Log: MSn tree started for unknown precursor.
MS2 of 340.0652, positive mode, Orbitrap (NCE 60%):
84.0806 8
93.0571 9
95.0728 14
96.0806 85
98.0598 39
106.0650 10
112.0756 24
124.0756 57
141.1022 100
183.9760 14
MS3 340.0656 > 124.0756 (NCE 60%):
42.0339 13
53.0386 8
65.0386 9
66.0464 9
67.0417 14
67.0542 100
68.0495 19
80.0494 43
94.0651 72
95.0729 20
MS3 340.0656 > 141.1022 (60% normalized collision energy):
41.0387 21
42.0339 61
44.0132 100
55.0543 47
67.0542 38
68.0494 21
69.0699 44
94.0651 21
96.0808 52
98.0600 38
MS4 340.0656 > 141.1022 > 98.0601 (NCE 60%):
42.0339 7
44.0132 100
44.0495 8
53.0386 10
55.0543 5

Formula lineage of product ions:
C14H19BrN3O2+ -(C7H9BrN2O)-> C7H10NO+
C14H19BrN3O2+ -(C7H6BrNO)-> C7H13N2O+ -(C2H5N)-> C5H8NO+
Q: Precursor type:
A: [M+H]+
Q: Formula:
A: C14H18BrN3O2
Q: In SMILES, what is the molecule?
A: NC(=O)C1CCN(CC(=O)Nc2ccc(Br)cc2)CC1
